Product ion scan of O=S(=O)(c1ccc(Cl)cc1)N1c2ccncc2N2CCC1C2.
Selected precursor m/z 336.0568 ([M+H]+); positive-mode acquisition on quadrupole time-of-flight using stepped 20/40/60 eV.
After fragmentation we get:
132.0561 / 1.00
336.0578 / 0.69
161.0951 / 0.10
160.0875 / 0.06
CCS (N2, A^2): 173.4
